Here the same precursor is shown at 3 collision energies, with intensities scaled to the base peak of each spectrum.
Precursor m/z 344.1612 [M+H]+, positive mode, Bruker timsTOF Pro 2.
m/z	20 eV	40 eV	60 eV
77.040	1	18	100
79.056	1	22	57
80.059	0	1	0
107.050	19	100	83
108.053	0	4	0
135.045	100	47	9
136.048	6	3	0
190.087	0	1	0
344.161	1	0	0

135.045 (C8H7O2+) rules the low-energy spectrum, and 77.040 (C6H5+) rules the high-energy one.
formula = C18H21N3O4
smiles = CC1OCCN(C(=O)c2ccoc2C2CC2)C1c1nc(C2CC2)no1
name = (2R,3S)-3-(3-cyclopropyl-1,2,4-oxadiazol-5-yl)-4-(2-cyclopropylfuran-3-carbonyl)-2-methylmorpholine
